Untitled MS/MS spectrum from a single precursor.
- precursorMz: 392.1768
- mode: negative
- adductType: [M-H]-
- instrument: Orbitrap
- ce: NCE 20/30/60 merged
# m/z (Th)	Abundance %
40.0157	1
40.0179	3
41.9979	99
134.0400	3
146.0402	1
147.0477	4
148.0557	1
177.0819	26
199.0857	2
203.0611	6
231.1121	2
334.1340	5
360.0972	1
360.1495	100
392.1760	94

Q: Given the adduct [M-H]-, what is the neutral mass? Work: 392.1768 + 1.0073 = 393.1841 Da.
Taking C23H24FN3O2 from the 43 candidates at 5 ppm (-3.0 ppm error, RDBE 13).
Key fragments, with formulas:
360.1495 C22H19FN3O-, loss of methanol (CH4O)
177.0819 C10H10FN2-, loss of C13H13NO2
147.0477 C9H6FN-, loss of C14H17N2O2
41.9979 CNO-, loss of C22H23FN2O; cyanate
Portions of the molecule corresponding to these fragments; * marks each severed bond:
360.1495 *CCn1cc(CC(=O)NCCc2c[nH]c3ccc(F)cc23)c2ccccc21
177.0819 *NCCc1c[nH]c2ccc(F)cc12
147.0477 *Cc1c[nH]c2ccc(F)cc12
Record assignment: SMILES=COCCn1cc(CC(=O)NCCc2c[nH]c3ccc(F)cc23)c2ccccc21; formula=C23H24FN3O2
